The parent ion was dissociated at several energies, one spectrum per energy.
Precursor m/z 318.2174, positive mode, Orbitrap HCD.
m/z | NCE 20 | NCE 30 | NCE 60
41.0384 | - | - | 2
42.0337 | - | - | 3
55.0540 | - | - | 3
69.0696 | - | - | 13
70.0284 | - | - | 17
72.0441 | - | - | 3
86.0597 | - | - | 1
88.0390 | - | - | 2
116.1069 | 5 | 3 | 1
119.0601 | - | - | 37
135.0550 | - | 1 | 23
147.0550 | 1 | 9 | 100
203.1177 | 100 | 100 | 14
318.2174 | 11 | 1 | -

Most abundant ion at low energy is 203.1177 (C12H15N2O+); at high energy it is 147.0550 (C8H7N2O+).
Question: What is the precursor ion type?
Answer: [M+H]+
Question: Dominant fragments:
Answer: 203.1177 C12H15N2O+, 147.0550 C8H7N2O+, 135.0550 C7H7N2O+, 119.0601 C7H7N2+, 70.0284 C3H4NO+, 69.0696 C5H9+
Question: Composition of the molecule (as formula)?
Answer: C18H27N3O2
Question: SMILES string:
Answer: C1CCCN(c2ccccc2NC(=O)N2CCOCC(C)C2)C1
